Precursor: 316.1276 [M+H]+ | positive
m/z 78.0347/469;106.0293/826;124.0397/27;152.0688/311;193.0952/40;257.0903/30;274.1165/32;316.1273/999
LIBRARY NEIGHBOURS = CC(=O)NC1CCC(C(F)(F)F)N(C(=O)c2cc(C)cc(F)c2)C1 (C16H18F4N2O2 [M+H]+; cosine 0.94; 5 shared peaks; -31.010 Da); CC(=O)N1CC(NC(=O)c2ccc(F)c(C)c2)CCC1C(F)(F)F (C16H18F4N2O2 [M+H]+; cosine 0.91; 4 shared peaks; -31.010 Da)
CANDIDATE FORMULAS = C7H16F3N9S (+0.6 ppm), C14H16F3N3O2 (+2.7 ppm), C12H13N9O2 (+3.5 ppm), C11H23ClFN3O2S (+6.3 ppm), C9H23ClN5O3P (-7.6 ppm); 43 CHNOPSFCl formulas within 10 ppm
FORMULA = C14H16F3N3O2
FRAGMENTS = 274.1165 C12H15F3N3O+; 193.0952 C8H12F3N2+; 152.0688 C6H9F3N+; 106.0293 C6H4NO+
SMILES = CC(=O)NC1CCC(C(F)(F)F)N(C(=O)c2cccnc2)C1
NAME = N-[1-(pyridine-3-carbonyl)-6-(trifluoromethyl)piperidin-3-yl]acetamide
INSTRUMENT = Bruker timsTOF Pro 2
COLLISION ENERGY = 20/40/60 eV combined
CCS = 166.9
